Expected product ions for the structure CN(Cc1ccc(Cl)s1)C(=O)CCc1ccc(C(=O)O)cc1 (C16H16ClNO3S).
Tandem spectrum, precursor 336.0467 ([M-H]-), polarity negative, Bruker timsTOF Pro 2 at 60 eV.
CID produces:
small peaks (up to 5%): m/z 133.0748
mid-size peaks (5 to 30%): m/z 103.0556 [C8H7-], 131.0495 [C9H7O-]
big peaks (over 30%): m/z 92.9809 [C5HS-], 162.0935 [C10H12NO-]
